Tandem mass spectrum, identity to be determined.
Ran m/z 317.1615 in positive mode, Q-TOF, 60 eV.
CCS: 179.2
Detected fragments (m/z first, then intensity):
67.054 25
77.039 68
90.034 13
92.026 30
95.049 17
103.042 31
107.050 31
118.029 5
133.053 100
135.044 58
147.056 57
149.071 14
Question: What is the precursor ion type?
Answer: [M+H]+
Question: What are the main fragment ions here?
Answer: 147.056 C8H7N2O+; 133.053 C6H5N4+; 77.039 C6H5+
Question: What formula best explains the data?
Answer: C16H20N4O3
Question: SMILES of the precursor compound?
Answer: CNC(=O)C1CCCC1Nc1nnc(-c2ccc(OC)cc2)o1
Question: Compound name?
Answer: 2-{[5-(4-methoxyphenyl)-1,3,4-oxadiazol-2-yl]amino}-N-methylcyclopentane-1-carboxamide
